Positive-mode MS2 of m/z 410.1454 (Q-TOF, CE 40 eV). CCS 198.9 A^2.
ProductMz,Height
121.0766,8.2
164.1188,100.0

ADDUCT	[M+H]+
NEUTRAL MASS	409.1373
FORMULA	C21H20FN5OS
PRECURSOR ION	C21H21FN5OS+
SMILES	c1(-c2ccc(F)cc2)cc2nc(CN3CCCC(c4ccn[nH]4)C3)[nH]c(=O)c2s1
